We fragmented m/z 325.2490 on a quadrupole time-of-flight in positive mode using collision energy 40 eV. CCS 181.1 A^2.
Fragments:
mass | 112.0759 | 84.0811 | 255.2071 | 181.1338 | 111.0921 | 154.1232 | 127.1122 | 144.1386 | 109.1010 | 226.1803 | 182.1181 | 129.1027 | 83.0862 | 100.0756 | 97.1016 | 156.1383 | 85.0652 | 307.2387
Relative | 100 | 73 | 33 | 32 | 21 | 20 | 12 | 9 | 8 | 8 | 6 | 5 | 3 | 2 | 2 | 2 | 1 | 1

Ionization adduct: [M+H]+. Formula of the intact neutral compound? C18H32N2O3. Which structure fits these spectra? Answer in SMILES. C(CC)(NC(=O)C1CCCN(C(=O)CCC)C1)C1CCOCC1. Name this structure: 1-butanoyl-N-[1-(oxan-4-yl)propyl]piperidine-3-carboxamide.
